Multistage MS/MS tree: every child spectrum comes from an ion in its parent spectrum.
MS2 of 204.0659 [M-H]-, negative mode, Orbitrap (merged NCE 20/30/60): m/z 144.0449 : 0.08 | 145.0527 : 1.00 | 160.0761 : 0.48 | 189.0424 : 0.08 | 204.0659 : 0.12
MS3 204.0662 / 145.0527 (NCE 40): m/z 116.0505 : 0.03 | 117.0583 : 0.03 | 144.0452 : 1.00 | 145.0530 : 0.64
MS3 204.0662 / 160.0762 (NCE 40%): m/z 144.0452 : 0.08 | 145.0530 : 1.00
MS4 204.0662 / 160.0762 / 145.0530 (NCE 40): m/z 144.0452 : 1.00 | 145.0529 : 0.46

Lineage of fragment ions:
C11H10NO3-, minus C2H3O2 gives C9H7NO-
C11H10NO3-, minus CO2 gives C10H10NO-, minus CH3 gives C9H7NO-
- What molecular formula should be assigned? C11H11NO3
- Tentative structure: COc1ccc2[nH]c(C)c(C(=O)O)c2c1
